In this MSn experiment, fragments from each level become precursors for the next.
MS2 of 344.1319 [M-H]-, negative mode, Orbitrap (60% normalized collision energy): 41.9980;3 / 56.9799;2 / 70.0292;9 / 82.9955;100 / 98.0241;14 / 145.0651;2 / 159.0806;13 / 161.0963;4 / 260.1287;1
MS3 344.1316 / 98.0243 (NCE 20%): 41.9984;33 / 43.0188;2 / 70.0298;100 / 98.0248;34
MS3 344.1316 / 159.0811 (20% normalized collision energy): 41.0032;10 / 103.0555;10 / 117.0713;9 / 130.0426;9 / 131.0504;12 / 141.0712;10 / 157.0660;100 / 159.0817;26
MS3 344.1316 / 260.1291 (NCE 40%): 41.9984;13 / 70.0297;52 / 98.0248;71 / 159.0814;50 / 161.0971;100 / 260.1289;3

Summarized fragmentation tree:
C19H22NO3S-, minus C15H18OS gives C4H4NO2-
C19H22NO3S-, minus C8H11NO2S gives C11H11O-
C19H22NO3S-, minus C4H4S gives C15H18NO3-
1. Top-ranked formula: C19H23NO3S
2. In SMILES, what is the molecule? CC(O)(CNC(=O)C1(c2ccccc2)CCOCC1)c1cccs1
